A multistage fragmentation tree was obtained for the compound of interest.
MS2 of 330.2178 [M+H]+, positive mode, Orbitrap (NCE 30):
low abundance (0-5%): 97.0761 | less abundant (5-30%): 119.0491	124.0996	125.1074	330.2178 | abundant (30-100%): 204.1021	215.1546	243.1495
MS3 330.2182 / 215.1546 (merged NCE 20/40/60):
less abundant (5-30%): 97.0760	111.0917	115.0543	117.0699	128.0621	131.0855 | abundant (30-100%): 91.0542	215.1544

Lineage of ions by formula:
C19H28N3O2+, minus C5H9NO2 gives C14H19N2+
1. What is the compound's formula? C19H27N3O2
2. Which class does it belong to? Benzoic acids and derivatives
3. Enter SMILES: O=C(c1ccc(CN2CCOCC2)cc1)N1CCN(C2CC2)CC1
4. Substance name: Bavisant
